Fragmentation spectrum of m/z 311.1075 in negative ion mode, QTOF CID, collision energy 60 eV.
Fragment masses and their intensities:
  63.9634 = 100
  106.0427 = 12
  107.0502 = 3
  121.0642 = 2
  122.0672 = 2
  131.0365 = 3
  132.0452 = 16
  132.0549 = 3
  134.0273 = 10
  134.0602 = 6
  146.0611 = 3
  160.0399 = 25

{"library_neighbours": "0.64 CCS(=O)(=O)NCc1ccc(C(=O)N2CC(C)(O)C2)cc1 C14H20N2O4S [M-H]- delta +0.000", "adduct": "[M-H]-", "formula": "C14H20N2O4S", "fragments": "160.0399 C9H6NO2-; 134.0273 C4H8NO2S-; 132.0452 C8H6NO-; 106.0427 C7H6O-; 63.9634 O2S-", "rdbe": "6", "smiles": "COc1cc(C)cc(CNC(=O)N2CCS(=O)(=O)CC2)c1", "name": "N-[(3-methoxy-5-methylphenyl)methyl]-1,1-dioxo-1lambda6-thiomorpholine-4-carboxamide"}
